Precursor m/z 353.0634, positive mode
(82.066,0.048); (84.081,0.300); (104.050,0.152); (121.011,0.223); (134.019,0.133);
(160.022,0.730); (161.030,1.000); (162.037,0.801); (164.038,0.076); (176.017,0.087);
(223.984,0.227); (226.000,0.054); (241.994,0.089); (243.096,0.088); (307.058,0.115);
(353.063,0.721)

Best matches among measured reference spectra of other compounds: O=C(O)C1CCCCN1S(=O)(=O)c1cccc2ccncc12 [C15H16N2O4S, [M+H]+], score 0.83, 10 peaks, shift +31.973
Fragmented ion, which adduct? [M+H]+
Molecular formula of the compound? C15H16N2O4S2
Product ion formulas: 223.984 C9H6NO2S2+; 162.037 C9H8NS+; 161.030 C9H7NS+; 160.022 C9H6NS+; 84.081 C5H10N+
Top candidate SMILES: O=C(O)C1CCCCN1S(=O)(=O)c1csc(-c2ccccc2)n1
Instrument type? Bruker timsTOF Pro 2
Which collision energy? 40 eV
CCS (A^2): 176.0
